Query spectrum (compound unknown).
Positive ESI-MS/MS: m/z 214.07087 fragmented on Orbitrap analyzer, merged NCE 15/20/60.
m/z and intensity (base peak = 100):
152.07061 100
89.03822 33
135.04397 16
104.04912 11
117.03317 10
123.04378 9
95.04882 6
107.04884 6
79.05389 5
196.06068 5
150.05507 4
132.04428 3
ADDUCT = [M+H]+
FORMULA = C9H11NO5
GROUPS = carboxylic acid; phenol; alcohol; primary amine; benzene ring
SMILES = NC(C(=O)O)C(O)c1ccc(O)c(O)c1
NAME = droxidopa
